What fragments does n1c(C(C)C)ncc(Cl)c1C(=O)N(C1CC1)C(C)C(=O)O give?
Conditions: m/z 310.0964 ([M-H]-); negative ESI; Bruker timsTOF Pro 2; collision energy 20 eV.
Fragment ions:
82.0662: 7, 155.0382: 100, 169.0538: 79, 202.1352: 8, 238.0761: 2, 238.1128: 5, 266.1060: 8, 310.0954: 20
